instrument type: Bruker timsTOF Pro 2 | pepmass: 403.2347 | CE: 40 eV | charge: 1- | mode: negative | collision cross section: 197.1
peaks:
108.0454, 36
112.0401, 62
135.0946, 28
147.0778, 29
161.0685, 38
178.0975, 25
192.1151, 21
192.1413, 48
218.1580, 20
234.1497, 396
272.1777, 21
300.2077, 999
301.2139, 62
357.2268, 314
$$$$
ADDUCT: [M+HCOO]-
NEUTRAL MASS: 358.2369
FORMULA: C20H30N4O2
RDBE: 8
SMILES: CN1C(=O)CCC(C(=O)NCCC2=CCCCCC2)C1c1nccn1C
NAME: (2S,3S)-N-[2-(cyclohept-1-en-1-yl)ethyl]-1-methyl-2-(1-methyl-1H-imidazol-2-yl)-6-oxopiperidine-3-carboxamide
